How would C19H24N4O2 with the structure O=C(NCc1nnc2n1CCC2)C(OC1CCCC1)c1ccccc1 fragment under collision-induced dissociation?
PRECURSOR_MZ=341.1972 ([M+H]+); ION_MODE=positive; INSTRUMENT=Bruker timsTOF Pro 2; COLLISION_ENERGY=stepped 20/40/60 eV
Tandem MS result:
• [110.0718,17] C5H8N3+
• [122.0717,54] C6H8N3+
• [123.0791,28]
• [227.1296,41] C13H15N4+
• [255.1244,56] C14H15N4O+
• [273.1351,21] C14H17N4O2+
• [341.1982,100] C19H25N4O2+
CCS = 188.4
